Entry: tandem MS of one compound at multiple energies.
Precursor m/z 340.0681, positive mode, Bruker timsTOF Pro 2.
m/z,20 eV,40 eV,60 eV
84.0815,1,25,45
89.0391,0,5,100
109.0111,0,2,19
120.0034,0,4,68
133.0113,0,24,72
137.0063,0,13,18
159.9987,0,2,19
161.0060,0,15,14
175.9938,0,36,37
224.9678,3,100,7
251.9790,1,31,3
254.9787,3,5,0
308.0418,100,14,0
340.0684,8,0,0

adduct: [M+H]+
fragments: 308.0418 C14H14NO3S2+; 251.9790 C10H6NO3S2+; 224.9678 C9H5O3S2+; 175.9938 C9H4O2S+; 161.0060 C9H5OS+; 159.9987 C9H4OS+; 133.0113 C8H5S+; 84.0815 C5H10N+
formula: C15H17NO4S2
smiles: COC(=O)c1sc2ccccc2c1S(=O)(=O)N1CCCCC1
